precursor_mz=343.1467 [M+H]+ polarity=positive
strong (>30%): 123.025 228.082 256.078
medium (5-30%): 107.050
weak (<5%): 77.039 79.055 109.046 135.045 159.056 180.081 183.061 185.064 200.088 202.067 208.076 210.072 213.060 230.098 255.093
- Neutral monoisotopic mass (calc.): 342.1380
- Which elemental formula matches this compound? C19H19FN2O3
- Please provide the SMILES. Cc1ccc(C(=O)NC2CCOC2)cc1NC(=O)c1ccccc1F
- Which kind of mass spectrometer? Bruker timsTOF Pro 2
- CE: 40 eV
